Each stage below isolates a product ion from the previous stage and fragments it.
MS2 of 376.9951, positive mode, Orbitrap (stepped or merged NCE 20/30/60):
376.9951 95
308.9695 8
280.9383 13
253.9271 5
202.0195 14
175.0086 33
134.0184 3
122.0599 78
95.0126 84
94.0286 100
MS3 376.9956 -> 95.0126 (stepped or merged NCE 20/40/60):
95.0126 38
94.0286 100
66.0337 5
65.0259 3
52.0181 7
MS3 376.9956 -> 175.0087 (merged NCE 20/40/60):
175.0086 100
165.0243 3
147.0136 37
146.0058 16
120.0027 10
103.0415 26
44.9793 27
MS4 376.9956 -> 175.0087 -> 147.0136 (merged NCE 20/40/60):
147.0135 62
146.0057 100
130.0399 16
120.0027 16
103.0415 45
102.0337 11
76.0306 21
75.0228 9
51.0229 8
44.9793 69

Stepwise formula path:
C16H14BrN2O2S+ -(C11H11BrN2S)-> C5H3O2+
{"adduct": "[M+H]+", "formula": "C16H13BrN2O2S", "name": "N-[4-(4-bromophenyl)-1,3-thiazol-2-yl]-N-ethylfuran-2-carboxamide", "smiles": "CCN(C(=O)c1ccco1)c1nc(-c2ccc(Br)cc2)cs1"}
